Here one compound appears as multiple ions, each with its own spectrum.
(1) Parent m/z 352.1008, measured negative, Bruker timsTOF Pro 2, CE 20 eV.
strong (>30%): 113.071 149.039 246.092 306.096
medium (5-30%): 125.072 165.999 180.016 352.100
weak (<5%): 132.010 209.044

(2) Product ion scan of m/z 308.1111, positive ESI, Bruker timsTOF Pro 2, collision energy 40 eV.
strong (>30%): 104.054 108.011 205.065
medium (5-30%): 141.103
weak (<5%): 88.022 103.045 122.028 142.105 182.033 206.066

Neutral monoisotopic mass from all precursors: 307.1026 from 352.1008 as [M+HCOO]-; 307.1038 from 308.1111 as [M+H]+.
1. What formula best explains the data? C11H21N3O3S2
2. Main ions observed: from the [M+H]+ precursor, 205.065 C7H13N2O3S+; 141.103 C7H13N2O+; 108.011 C2H6NO2S+; 104.054 C4H10NS+; 103.045 C4H9NS+
3. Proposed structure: C=C(C)CNC(=O)NCCS(=O)(=O)N1CCSCC1
